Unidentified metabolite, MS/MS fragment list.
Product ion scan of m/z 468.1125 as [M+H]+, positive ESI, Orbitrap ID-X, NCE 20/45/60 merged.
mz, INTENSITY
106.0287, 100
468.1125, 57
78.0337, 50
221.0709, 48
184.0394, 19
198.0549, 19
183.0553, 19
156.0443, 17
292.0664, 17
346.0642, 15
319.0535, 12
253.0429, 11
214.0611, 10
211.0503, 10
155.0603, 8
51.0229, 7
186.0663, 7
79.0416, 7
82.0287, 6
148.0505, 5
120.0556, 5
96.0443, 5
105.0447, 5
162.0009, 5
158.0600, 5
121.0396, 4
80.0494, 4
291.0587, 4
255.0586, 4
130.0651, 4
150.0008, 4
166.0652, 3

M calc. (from [M+H]+): 468.1125 - 1.0073 = 467.1052 Da
Taking C25H17N5O3S from the 169 candidates at 5 ppm (0.0 ppm error, RDBE 20).
Key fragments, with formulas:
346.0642 C19H12N3O2S+, loss of C6H6N2O
319.0535 C18H11N2O2S+, loss of C7H7N3O
253.0429 C14H9N2OS+, loss of C11H9N3O2
221.0709 C14H9N2O+, loss of C11H9N3O2S
214.0611 C11H8N3O2+, loss of C14H10N2OS
186.0663 C10H8N3O+, loss of C15H10N2O2S
106.0287 C6H4NO+, loss of C19H14N4O2S
78.0337 C5H4N+, loss of C20H14N4O3S
51.0229 C4H3+, loss of C21H15N5O3S
Solution: N'-({5-[(4-oxo-3-phenyl-3,4-dihydro-2-quinazolinyl)sulfanyl]-2-furyl}methylene)isonicotinohydrazide (C25H17N5O3S), SMILES c1cnccc1C(=O)NN=Cc1ccc(Sc2nc3ccccc3c(=O)n2-c2ccccc2)o1.
